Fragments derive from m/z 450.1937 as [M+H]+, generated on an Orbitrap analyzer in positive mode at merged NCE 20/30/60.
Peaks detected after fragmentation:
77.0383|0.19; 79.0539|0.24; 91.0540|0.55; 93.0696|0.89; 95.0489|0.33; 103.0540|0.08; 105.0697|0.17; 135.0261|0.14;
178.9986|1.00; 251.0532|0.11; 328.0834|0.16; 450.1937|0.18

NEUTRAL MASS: 449.1847
FORMULA: C27H31NOS2
PRECURSOR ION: C27H32NOS2+
FRAGMENTS: 178.9986 C9H7S2+; 93.0696 C7H9+; 91.0540 C7H7+
DIAGNOSTIC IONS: 91.0540 = benzyl/tropylium, 77.0383 = phenyl
CLASS: Organoheterocyclic compounds / Bi- and oligothiophenes
SMILES: CCN(CC=CC#CC(C)(C)C)Cc1cccc(OCc2cc(-c3ccsc3)cs2)c1
